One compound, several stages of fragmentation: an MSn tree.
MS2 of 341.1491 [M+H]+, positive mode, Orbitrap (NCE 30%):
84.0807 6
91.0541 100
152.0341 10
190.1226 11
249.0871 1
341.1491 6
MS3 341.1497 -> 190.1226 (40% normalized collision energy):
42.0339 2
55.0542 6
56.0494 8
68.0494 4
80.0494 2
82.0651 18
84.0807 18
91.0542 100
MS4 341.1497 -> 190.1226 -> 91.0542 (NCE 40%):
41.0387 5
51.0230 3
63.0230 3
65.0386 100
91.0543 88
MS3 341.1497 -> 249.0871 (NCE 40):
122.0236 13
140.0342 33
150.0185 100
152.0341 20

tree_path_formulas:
C19H21N2O4+ -(C7H5NO3)-> C12H16NO+ -(C5H9NO)-> C7H7+
C19H21N2O4+ -(C7H8)-> C12H13N2O4+
FORMULA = C19H20N2O4
SMILES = O=C(O)c1cncc(C(=O)N2CCC(COCc3ccccc3)C2)c1
